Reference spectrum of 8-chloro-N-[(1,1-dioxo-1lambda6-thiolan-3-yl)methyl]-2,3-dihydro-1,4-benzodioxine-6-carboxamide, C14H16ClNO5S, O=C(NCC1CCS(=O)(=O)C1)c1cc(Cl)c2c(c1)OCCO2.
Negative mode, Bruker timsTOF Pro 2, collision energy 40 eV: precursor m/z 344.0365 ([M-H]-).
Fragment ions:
```text
63.963 | 100
90.987 | 20
119.051 | 11
132.031 | 12
249.040 | 10
278.057 | 17
280.069 | 7
280.077 | 42
```
